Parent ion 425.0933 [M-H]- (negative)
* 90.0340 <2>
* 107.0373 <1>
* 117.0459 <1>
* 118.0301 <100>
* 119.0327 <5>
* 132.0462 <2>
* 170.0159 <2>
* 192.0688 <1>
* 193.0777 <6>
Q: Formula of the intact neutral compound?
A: C20H18N4O5S
Q: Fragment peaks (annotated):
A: 118.0301 C7H4NO-
Q: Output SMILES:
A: Cc1noc(NS(=O)(=O)c2ccc(NC(=O)COc3ccc(C#N)cc3)cc2)c1C
Q: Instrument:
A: Bruker timsTOF Pro 2
Q: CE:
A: 60 eV
Q: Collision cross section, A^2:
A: 199.3
